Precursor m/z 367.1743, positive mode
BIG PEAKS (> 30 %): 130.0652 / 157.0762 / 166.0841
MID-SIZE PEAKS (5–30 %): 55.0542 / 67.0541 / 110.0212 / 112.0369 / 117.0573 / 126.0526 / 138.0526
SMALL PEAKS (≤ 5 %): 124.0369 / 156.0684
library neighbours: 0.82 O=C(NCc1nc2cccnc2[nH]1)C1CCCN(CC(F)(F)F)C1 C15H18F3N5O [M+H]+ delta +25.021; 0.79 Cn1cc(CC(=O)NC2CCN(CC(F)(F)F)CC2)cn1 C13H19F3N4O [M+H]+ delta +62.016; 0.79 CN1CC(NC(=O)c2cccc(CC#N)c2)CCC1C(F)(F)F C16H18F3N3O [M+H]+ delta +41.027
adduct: [M+H]+
candidate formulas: C18H21F3N4O (+0.8 ppm), C20H25ClF2N2 (-1.1 ppm), C15H31ClN4S2 (-2.3 ppm), C14H23N8O2P (-3.1 ppm), C11H18F4N10 (+5.0 ppm); 34 CHNOPSFCl formulas within 5 ppm
formula: C18H21F3N4O
fragments: 166.0841 C7H11F3N+, 157.0762 C10H9N2+, 130.0652 C9H8N+
smiles: O=C(NCc1ccccc1-n1cccn1)C1CCCN(CC(F)(F)F)C1
instrument: Orbitrap ID-X
collision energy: 60% (normalized)
